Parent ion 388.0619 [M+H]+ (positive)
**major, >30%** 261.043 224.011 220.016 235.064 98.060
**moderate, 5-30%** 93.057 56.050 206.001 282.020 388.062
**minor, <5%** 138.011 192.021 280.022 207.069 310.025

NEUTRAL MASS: 387.0541
FORMULA: C19H15Cl2N3O2
PRECURSOR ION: C19H16Cl2N3O2+
FRAGMENTS: 261.043 C13H10ClN2O2+, 235.064 C12H12ClN2O+, 93.057 C6H7N+
SMILES: c1(Cl)ccc(NC=C(C(=O)Nc2ccc(Cl)cc2)c2cc(C)no2)cc1
NAME: CCMI
INSTRUMENT: Orbitrap ID-X
COLLISION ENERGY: NCE 20
